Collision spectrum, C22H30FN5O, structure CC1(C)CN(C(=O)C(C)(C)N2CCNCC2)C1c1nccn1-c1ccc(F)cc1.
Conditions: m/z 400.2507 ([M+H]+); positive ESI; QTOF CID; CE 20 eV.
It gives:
#Ion m/z	RA	annotation
127.1234	100	C7H15N2+
217.1140	97	C13H14FN2+
184.1450	86	C9H18N3O+
400.2513	85	C22H31FN5O+
274.1352	9	C15H17FN3O+
99.0921	4	C5H11N2+
246.1412	3	C14H17FN3+
